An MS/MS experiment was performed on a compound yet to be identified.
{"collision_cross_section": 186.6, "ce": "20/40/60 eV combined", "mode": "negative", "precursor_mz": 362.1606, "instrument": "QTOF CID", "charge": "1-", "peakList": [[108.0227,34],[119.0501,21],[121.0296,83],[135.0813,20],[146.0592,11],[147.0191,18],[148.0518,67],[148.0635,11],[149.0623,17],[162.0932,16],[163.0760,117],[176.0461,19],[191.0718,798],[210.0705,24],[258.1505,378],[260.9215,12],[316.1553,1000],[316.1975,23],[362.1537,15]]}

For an [M+HCOO]- ion, the uncharged species has mass 362.1606 - 44.9982 = 317.1624 Da.
Accurate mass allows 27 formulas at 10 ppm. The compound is C18H23NO4 (-1.0 ppm, 8 rings plus double bonds).
The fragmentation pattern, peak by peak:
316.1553 C18H22NO4-, loss of formic acid from the adduct (CH2O2)
258.1505 C16H20NO2-, loss of C3H4O4
191.0718 C11H11O3-, loss of C8H13NO3
163.0760 C10H11O2-, loss of C9H13NO4
148.0518 C9H8O2-, loss of C10H16NO4
121.0296 C7H5O2-, loss of C12H19NO4
108.0227 C6H4O2-, loss of C13H20NO4
Cleaved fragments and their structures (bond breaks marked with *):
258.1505 *c1ccc(OCC(=O)NC2CCCC2)cc1C(*)(C)C
191.0718 *Oc1ccc2c(c1)C(C)(C)CC(=O)O2
The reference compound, CC1(C)CC(=O)Oc2ccc(OCC(=O)NC3CCCC3)cc21, has the formula C18H23NO4.
